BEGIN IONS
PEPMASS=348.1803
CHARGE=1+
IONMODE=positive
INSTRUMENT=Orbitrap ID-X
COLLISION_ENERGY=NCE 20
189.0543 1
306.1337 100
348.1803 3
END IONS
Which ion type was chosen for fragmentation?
[M+H]+
Monoisotopic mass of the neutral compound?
347.1733
Give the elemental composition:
C19H25NO5
Formula, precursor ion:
C19H26NO5+
What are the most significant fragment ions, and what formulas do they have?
306.1337 C16H20NO5+
Neutral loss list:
C3H6 (propene) to 306.1337
SMILES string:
c1cc(OCC(=O)N(CC)CC)cc2c(C(=O)OC(C)C)c(C)oc12
